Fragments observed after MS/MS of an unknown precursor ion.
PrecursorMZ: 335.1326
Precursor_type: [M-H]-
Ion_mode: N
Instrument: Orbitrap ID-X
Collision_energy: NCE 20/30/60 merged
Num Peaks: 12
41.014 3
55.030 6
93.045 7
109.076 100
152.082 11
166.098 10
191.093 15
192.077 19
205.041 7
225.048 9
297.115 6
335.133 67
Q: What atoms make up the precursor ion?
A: C16H17F2N4O2-
Q: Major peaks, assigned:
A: 192.077 C9H10N3O2-; 191.093 C9H11N4O-; 109.076 C6H9N2-
Q: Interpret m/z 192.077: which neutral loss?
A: C7H7F2N
Q: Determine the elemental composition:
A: C16H18F2N4O2
Q: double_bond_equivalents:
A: 9
Q: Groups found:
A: amide; aniline nitrogen; benzene ring; pyrimidine; aryl fluoride
Q: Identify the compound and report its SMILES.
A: CCc1nc(N)n(CC(=O)NCc2ccc(F)cc2F)c(=O)c1C
